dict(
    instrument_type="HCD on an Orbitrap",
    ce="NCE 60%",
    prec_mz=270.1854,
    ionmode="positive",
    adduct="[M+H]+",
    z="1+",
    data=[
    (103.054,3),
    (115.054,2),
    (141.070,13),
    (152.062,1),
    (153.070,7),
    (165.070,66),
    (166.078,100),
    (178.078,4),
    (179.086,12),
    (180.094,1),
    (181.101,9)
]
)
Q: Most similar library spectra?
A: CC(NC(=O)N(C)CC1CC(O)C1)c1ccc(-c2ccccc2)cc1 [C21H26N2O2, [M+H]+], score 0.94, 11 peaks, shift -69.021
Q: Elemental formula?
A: C18H23NO
Q: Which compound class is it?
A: Benzenoids > Benzene and substituted derivatives > Diphenylmethanes
Q: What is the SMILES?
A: Cc1ccccc1C(OCCN(C)C)c1ccccc1
Q: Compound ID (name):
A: Lopac-O-3752
